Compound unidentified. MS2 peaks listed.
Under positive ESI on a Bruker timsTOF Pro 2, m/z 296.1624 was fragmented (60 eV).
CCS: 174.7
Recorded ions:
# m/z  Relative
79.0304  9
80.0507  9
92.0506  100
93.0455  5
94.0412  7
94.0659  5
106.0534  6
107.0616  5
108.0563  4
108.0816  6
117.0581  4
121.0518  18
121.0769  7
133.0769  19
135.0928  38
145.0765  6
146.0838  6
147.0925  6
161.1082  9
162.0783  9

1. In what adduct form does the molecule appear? [M+H]+
2. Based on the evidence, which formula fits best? C15H17N7
3. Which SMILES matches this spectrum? Cc1cccc(N2CCN(c3ccc4nncn4n3)CC2)n1
